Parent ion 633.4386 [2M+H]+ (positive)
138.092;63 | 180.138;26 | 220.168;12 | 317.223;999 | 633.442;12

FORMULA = C19H28N2O2
FRAGMENTS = 317.223 C19H29N2O2+, 138.092 C8H12NO+
SMILES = Cc1noc(C)c1C(C)(C)NC(=O)C1C2CC3CC(C2)CC1C3
INSTRUMENT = Bruker timsTOF Pro 2
COLLISION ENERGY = 20 eV
CCS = 254.4
